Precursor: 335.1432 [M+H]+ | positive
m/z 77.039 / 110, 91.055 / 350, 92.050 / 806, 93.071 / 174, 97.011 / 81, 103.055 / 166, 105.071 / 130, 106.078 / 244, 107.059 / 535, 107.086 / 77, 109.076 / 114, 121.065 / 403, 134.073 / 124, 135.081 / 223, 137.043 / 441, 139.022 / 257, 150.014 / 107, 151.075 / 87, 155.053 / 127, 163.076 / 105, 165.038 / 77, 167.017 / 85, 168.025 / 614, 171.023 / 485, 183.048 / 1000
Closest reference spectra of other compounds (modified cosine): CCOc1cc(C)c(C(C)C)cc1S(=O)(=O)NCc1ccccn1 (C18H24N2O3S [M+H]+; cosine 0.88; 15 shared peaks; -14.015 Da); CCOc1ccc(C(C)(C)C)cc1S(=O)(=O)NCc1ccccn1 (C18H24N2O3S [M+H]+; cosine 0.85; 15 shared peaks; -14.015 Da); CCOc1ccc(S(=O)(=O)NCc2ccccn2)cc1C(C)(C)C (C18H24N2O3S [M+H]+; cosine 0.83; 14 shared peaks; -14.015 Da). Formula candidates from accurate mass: C17H22N2O3S (+2.4 ppm), C15H27O4PS (-2.5 ppm), C15H24FO5P (+4.1 ppm), C10H16F6N6 (+5.6 ppm), C14H23F5OS (-9.1 ppm); 63 CHNOPSFCl formulas within 10 ppm. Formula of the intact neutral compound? C17H22N2O3S. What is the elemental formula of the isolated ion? C17H23N2O3S+. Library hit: 2-ethoxy-5-(propan-2-yl)-N-[(pyridin-2-yl)methyl]benzene-1-sulfonamide. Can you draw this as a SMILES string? c1cc(C(C)C)cc(S(=O)(=O)NCc2ccccn2)c1OCC. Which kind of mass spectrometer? Bruker timsTOF Pro 2. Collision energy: 40 eV. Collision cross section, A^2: 182.5.
